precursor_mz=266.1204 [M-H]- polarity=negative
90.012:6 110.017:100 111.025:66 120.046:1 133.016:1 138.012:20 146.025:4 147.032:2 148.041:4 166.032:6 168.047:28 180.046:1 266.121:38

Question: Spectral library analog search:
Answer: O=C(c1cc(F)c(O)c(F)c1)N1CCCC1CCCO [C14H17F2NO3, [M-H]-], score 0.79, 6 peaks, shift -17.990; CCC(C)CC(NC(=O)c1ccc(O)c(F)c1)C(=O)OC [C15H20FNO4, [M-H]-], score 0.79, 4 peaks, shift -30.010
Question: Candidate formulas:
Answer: C14H18FNO3 (+2.3 ppm), C12H20F3NS (+3.1 ppm), C10H17N7S (+4.0 ppm), C12H15F2N5 (-7.0 ppm); 16 CHNOPSFCl formulas within 10 ppm
Question: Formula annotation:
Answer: C14H18FNO3
Question: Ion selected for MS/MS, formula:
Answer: C14H17FNO3-
Question: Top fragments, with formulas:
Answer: 168.047 C8H7FNO2-, 111.025 C6H4FO-, 110.017 C6H3FO-
Question: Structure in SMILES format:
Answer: CN(C(=O)c1ccc(O)cc1F)C1CCC(O)CC1
Question: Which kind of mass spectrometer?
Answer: Bruker timsTOF Pro 2
Question: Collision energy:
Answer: 40 eV
Question: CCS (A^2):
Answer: 165.9
